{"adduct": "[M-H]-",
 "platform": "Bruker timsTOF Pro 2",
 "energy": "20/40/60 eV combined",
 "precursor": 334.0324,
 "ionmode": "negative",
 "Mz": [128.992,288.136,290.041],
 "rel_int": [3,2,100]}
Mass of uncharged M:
335.0394
Formulas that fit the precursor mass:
C13H15ClFNO4S (+0.7 ppm), C12H15FNO5PS (+1.2 ppm), C19H10FNO2S (-5.8 ppm); 96 CHNOPSFCl formulas within 10 ppm
Which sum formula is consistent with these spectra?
C13H15ClFNO4S
Elemental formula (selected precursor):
C13H14ClFNO4S-
Neutral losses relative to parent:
CO2 (carbon dioxide) to 290.041
Suggested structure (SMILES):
O=C(O)CC1CCCCN1S(=O)(=O)c1cc(F)cc(Cl)c1
Q: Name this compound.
2-[1-(3-chloro-5-fluorobenzenesulfonyl)piperidin-2-yl]acetic acid
